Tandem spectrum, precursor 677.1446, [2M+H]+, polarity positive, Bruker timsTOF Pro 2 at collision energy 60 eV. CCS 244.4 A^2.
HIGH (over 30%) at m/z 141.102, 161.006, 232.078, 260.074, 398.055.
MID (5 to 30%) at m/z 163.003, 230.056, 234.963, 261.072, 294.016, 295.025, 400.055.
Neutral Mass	338.0685
Formula	C13H14N4O5S
Precursor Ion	C26H29N8O10S2+
Rdbe	9
Groups	sulfonamide; benzene ring
Smiles	Cc1nc(Cn2c(=O)oc3cc(S(=O)(=O)N(C)C)ccc32)no1
Name	N,N-dimethyl-3-[(5-methyl-1,2,4-oxadiazol-3-yl)methyl]-2-oxo-2,3-dihydro-1,3-benzoxazole-6-sulfonamide
